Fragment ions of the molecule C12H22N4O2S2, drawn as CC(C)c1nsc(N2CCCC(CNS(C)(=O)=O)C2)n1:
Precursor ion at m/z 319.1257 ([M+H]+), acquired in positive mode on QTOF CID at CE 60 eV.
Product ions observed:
strong (>30%): 82.066 168.060 96.081 128.053 84.081 138.103 76.022 141.048
